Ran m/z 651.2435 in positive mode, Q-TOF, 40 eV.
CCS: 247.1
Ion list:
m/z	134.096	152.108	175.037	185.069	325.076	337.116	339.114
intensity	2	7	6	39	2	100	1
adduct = [2M+Na]+
formula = C17H18N2O4
smiles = CCOc1ccc(C#N)cc1NC(=O)C1CC=CCC1C(=O)O
